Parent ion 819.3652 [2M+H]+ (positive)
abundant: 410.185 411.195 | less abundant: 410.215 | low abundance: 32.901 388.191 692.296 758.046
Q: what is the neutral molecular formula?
C18H27N5O4S
Q: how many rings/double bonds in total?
8
Instrument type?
Bruker timsTOF Pro 2
Collision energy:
40 eV
Collision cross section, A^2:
273.8
